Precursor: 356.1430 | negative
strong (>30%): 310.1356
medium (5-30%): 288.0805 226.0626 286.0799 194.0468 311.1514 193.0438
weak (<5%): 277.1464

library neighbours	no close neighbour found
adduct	[M+HCOO]-
formula	C15H19F2N3O2
fragments	310.1356 C15H18F2N3O2-
name	N-{[4-(2,2-difluoroethoxy)pyridin-2-yl]methyl}-4-methylidenepiperidine-1-carboxamide
smiles	C=C1CCN(C(=O)NCc2cc(OCC(F)F)ccn2)CC1
instrument	Bruker timsTOF Pro 2
collision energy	20 eV
ccs	190.3
